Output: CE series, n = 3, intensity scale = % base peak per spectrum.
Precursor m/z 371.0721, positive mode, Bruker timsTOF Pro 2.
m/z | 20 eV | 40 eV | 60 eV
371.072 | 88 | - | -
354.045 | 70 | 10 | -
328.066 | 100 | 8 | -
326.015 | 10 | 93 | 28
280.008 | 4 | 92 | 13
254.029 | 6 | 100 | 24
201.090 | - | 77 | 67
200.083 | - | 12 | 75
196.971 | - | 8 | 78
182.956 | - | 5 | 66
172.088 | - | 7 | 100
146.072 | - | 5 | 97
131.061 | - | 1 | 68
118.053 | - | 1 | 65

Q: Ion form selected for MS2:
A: [M+H]+
Q: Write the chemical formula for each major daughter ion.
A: 354.045 C14H17BrN3O3+, 328.066 C13H19BrN3O2+, 326.015 C12H13BrN3O3+, 280.008 C11H11BrN3O+, 254.029 C10H13BrN3+, 200.083 C11H10N3O+, 196.971 C7H6BrN2+, 182.956 C6H4BrN2+
Q: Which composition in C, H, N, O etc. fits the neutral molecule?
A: C14H19BrN4O3
Q: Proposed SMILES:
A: CCOC(=O)c1nc(N2CCCN(C(N)=O)CC2)ccc1Br
